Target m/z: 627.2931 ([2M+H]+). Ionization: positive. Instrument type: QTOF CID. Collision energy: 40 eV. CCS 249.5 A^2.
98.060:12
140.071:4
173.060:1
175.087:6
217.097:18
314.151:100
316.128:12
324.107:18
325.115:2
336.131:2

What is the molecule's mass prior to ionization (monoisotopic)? 313.1426. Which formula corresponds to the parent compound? C17H19N3O3. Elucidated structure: N#Cc1ccc(OC2CN(C(=O)CC3CCCC(=O)N3)C2)cc1. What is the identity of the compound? 4-({1-[2-(6-oxopiperidin-2-yl)acetyl]azetidin-3-yl}oxy)benzonitrile.
